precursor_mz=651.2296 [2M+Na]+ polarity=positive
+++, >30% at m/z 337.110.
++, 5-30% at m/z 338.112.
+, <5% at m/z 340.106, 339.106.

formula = C15H20ClFN2O2
precursor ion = C30H40Cl2F2N4NaO4+
instrument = Bruker timsTOF Pro 2
collision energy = 60 eV
ccs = 237.4
